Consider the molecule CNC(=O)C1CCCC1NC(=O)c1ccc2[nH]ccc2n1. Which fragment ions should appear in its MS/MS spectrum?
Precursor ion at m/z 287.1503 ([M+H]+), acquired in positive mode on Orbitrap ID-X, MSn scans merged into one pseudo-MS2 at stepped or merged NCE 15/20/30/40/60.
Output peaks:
41.039: 70 (C3H5+)
63.023: 241 (C5H3+)
64.018: 69 (C4H2N+)
65.039: 73 (C5H5+)
67.054: 257 (C5H7+)
90.034: 200 (C6H4N+)
95.049: 830 (C6H7O+)
117.045: 615 (C7H5N2+)
135.055: 999 (C7H7N2O+)
144.056: 31 (C8H6N3+)
145.040: 127 (C8H5N2O+)
162.066: 180 (C8H8N3O+)
163.050: 672
218.118: 51
256.108: 352 (C14H14N3O2+)
287.151: 89 (C15H19N4O2+)
